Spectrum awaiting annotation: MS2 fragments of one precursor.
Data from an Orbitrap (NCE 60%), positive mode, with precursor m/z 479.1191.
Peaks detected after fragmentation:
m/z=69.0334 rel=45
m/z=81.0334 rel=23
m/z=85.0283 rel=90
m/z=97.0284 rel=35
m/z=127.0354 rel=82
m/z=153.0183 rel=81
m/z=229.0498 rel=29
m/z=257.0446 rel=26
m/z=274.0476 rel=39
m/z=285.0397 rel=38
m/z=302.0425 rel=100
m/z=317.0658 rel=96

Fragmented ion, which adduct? [M+H]+. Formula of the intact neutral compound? C22H22O12. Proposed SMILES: COc1cc(-c2oc3cc(O)cc(O)c3c(=O)c2OC2OC(CO)C(O)C(O)C2O)ccc1O. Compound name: isorhamnetin-3-O-glucoside.
